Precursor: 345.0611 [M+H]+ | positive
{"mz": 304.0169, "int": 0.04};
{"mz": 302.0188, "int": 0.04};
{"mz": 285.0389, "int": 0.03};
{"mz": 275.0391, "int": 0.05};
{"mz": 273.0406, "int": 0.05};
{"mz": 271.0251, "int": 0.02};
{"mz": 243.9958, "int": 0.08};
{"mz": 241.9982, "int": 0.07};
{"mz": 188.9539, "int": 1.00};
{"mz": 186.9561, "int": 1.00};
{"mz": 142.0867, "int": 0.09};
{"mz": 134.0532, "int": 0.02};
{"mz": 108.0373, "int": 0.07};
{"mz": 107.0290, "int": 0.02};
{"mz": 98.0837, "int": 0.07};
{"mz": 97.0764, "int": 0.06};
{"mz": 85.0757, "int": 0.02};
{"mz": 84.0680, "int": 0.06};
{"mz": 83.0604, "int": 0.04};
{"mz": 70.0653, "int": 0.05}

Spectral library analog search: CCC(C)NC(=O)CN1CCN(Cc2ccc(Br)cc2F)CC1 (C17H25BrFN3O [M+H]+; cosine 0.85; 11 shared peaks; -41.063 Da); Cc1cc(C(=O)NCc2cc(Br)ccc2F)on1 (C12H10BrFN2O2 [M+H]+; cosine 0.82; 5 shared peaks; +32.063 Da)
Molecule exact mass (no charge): 344.0536
Elemental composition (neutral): C14H18BrFN2O2
What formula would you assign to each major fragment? 241.9982 C10H10BrFN+; 186.9561 C7H5BrF+; 142.0867 C7H12NO2+; 108.0373 C7H5F+; 98.0837 C5H10N2+; 97.0764 C5H9N2+; 84.0680 C4H8N2+; 70.0653 C4H8N+
Assign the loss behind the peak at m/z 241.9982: C4H9NO2
Degrees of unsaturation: 6
Which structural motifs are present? amide, methoxy, tertiary amine, benzene ring, piperazine, aryl fluoride, aryl bromide
Putative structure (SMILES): COCC(=O)N1CCN(Cc2cc(F)cc(Br)c2)CC1
Common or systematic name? 1-{4-[(3-bromo-5-fluorophenyl)methyl]piperazin-1-yl}-2-methoxyethan-1-one
Instrument: Bruker timsTOF Pro 2
CE: 40 eV
CCS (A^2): 174.0
